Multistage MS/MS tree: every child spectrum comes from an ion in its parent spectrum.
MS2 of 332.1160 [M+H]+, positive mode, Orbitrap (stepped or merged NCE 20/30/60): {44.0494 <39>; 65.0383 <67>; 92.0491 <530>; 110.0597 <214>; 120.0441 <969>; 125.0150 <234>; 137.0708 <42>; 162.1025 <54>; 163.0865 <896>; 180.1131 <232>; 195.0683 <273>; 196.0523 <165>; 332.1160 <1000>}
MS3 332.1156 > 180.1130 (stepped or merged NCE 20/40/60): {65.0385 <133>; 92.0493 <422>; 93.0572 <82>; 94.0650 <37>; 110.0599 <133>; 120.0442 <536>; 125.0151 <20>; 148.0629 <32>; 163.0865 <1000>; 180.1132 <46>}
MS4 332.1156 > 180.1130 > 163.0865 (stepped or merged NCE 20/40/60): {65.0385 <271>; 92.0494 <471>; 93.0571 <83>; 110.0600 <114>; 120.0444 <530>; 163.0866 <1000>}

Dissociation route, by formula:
C17H19ClN3O2+ -(C8H5ClO)-> C9H14N3O+ -(H3N)-> C9H11N2O+
Question: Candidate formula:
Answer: C17H18ClN3O2
Question: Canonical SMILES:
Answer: Cc1ccc(C(=O)NCCNC(=O)Cc2ccc(Cl)cc2)cn1
Question: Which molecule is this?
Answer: N-(2-{[(4-chlorophenyl)acetyl]amino}ethyl)-6-methylnicotinamide
